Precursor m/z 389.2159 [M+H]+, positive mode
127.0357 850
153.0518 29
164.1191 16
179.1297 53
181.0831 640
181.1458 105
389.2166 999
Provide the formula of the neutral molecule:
C21H26F2N4O
Give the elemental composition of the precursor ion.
C21H27F2N4O+
Interpreted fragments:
181.0831 C11H11F2+; 179.1297 C9H15N4+; 127.0357 C7H5F2+
Propose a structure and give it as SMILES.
CCc1nc(C2CCN(C(=O)C3(c4cc(F)cc(F)c4)CCCC3)CC2)n[nH]1
Assigned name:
1-[1-(3,5-difluorophenyl)cyclopentanecarbonyl]-4-(5-ethyl-1H-1,2,4-triazol-3-yl)piperidine
Which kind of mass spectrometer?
Bruker timsTOF Pro 2
Energy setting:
stepped 20/40/60 eV
CCS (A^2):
184.3
